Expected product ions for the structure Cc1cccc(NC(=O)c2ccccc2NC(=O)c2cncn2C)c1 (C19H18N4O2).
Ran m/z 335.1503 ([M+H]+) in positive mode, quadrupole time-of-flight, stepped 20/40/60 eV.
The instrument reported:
- large [30-100%]: 146.0242 / 228.0774
- medium [5-30%]: 90.0344 / 109.0401 / 335.1510
- small [0-5%]: 235.0873
